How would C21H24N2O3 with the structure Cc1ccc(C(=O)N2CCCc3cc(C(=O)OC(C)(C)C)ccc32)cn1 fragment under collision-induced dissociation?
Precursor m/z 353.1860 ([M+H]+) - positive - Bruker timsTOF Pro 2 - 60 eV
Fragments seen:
122.061   100 (C7H8NO+)
92.050   91 (C6H6N+)
120.045   70 (C7H6NO+)
94.066   66 (C6H8N+)
93.058   39 (C6H7N+)
251.118   30 (C16H15N2O+)
269.093   14 (C15H13N2O3+)
176.035   12
132.081   7 (C9H10N+)
160.075   7 (C10H10NO+)
223.086   7 (C14H11N2O+)
195.093   7 (C13H11N2+)
78.034   6 (C5H4N+)
65.039   5
67.055   5
181.087   4
